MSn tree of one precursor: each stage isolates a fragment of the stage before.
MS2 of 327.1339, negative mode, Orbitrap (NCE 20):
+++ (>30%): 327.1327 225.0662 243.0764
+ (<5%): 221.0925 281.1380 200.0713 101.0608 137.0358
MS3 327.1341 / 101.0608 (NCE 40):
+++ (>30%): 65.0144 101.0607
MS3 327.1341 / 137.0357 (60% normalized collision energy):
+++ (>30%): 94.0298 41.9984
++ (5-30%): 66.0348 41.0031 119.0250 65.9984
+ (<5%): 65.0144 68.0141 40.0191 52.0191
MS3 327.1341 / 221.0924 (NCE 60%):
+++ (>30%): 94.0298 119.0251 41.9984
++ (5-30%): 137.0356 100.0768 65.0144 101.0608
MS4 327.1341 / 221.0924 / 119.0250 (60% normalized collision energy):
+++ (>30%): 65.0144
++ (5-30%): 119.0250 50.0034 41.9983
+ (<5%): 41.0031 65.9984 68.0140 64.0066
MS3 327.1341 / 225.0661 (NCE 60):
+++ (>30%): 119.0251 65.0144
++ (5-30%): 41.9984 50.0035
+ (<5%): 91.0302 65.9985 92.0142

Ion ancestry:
C18H19N2O4-, minus C12H14O2 gives C6H5N2O2-
C18H19N2O4-, minus C7H6O gives C11H13N2O3-, minus C5H10O2 gives C6H3N2O-
C18H19N2O4-, minus C5H10O2 gives C13H9N2O2-
- Name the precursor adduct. [M-H]-
- Suggest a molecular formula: C18H20N2O4
- Which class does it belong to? Organoheterocyclic compounds > Pyridines and derivatives > Pyridinecarboxylic acids and derivatives
- Structure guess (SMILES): CC(C)CC(=O)n1cc(C(N)=O)c(=O)cc1C(O)c1ccccc1
